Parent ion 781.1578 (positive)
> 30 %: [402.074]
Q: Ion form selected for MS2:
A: [2M+Na]+
Q: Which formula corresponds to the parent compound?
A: C16H17N3O6S
Q: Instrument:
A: Bruker timsTOF Pro 2
Q: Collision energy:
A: 40 eV
Q: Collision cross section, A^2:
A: 257.1
